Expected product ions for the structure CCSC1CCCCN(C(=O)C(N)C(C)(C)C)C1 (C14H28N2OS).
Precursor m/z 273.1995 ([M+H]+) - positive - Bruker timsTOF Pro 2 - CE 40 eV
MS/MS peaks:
Product m/z, Abundance
69.070, 0.04
79.055, 0.13
81.071, 0.54
86.097, 1.00
98.097, 0.76
160.116, 0.36
